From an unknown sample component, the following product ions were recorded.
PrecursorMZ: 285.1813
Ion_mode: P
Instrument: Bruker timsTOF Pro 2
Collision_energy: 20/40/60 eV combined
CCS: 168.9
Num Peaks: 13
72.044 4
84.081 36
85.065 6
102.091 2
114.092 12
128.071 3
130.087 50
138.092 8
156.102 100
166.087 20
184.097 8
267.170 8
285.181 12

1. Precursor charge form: [M+H]+
2. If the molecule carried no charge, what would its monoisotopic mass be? 284.1736
3. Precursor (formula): C14H25N2O4+
4. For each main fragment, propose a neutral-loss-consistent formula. 267.170 C14H23N2O3+; 184.097 C9H14NO3+; 166.087 C9H12NO2+; 156.102 C8H14NO2+; 138.092 C8H12NO+; 130.087 C6H12NO2+; 114.092 C6H12NO+; 84.081 C5H10N+
5. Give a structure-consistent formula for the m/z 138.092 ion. C8H12NO+
6. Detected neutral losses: H2O (water) to 267.170
7. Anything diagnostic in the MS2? 84.081 = tetrahydropyridinium (piperidine type)
8. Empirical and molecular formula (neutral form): C14H24N2O4
9. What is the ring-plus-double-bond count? 4
10. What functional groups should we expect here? carboxylic acid; amide; piperidine
11. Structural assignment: CC(C)(C)C(=O)NCCC(=O)N1CCCCC1C(=O)O
